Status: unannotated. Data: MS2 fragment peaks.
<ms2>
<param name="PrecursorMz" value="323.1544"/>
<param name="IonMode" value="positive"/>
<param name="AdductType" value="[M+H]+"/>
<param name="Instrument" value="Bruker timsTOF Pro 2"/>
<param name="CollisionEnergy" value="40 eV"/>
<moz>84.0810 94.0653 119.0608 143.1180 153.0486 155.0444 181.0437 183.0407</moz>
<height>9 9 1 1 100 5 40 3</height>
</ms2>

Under [M+H]+, neutral M equals 323.1544 - 1.0073 = 322.1471 Da.
Q: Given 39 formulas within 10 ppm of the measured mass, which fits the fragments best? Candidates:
C12H23FN4O3S -1.1 ppm, 97%
C15H22N4O2S +2.4 ppm, 95%
C11H22N4O7 -5.4 ppm, 94%
C12H20F2N4O4 +5.8 ppm, 97%
Tied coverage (C15H22N4O2S / C12H20F2N4O4). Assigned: C15H22N4O2S | +2.4 ppm | RDBE 7
Fragment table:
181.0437 C8H9N2OS+, loss of C7H14N2O
153.0486 C7H9N2S+, loss of C8H14N2O2
94.0653 C6H8N+, loss of C9H15N3O2S
84.0810 C5H10N+, loss of C10H13N3O2S; tetrahydropyridinium (piperidine type)
Fragment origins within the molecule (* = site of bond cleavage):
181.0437 *C(=O)CSc1nc(C)cc(C)n1
153.0486 *CSc1nc(C)cc(C)n1
84.0810 *C1CCCCN1*
The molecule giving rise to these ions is CNC(=O)C1CCCCN1C(=O)CSc1nc(C)cc(C)n1 (C15H22N4O2S).
